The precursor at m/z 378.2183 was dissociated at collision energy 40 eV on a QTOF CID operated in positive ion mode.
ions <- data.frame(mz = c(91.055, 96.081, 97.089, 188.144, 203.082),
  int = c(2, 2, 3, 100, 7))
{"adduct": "[M+H]+", "formula": "C23H27N3O2", "smiles": "CCn1c(CN2CCCC(Cc3ccccc3)C2)nc2cc(C(=O)O)ccc21"}
